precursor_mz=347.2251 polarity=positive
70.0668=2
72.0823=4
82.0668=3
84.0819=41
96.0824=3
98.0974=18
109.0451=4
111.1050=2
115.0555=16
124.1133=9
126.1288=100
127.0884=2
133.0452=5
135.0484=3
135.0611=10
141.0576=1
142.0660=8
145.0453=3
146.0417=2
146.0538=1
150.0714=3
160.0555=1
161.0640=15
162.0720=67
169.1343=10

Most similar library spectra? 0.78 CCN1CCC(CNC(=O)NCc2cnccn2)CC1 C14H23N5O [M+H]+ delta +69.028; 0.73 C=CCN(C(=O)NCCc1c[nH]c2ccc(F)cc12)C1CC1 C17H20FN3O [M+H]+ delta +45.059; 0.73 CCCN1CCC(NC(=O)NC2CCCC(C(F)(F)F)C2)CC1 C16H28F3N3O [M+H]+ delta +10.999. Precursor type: [M+H]+. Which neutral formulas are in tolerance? C19H27FN4O (+2.7 ppm), C19H30N4S (-3.7 ppm), C20H36Cl2 (-4.6 ppm), C16H31FN4OS (-7.0 ppm), C18H35ClN2S (-9.0 ppm); 22 CHNOPSFCl formulas within 10 ppm. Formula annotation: C19H27FN4O. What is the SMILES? CCCN1CCC(NC(=O)NCCc2c[nH]c3ccc(F)cc23)CC1. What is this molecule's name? 3-[2-(5-fluoro-1H-indol-3-yl)ethyl]-1-(1-propylpiperidin-4-yl)urea. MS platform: Bruker timsTOF Pro 2. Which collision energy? 60 eV. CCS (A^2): 177.8.
